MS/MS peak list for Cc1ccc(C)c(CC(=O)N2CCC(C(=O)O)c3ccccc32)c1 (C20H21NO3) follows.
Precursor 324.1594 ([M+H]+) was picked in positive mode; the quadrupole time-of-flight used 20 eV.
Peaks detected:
# high (>30%)
119.0865 [C9H11+] 132.0817 [C9H10N+] 178.0871 [C10H12NO2+] 324.1606 [C20H22NO3+]
# mid (5-30%)
278.1544 [C19H20NO+]
Ion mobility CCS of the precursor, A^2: 175.2
